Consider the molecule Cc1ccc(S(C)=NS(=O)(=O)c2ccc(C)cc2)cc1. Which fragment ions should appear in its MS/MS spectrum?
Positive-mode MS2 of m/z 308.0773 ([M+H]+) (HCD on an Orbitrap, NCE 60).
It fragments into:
{91.054 / 69%, 92.062 / 6%, 105.070 / 3%, 106.065 / 2%, 123.026 / 12%, 137.042 / 5%, 138.049 / 100%}
